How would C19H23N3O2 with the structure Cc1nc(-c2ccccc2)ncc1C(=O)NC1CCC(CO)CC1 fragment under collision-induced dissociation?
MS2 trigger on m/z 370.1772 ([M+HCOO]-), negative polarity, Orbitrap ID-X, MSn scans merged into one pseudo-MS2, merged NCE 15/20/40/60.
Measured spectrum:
strong (>30%): 44.9977 169.0770 [C11H9N2-] 324.1716 [C19H22N3O2-]
medium (5-30%): 41.9983 [CNO-]
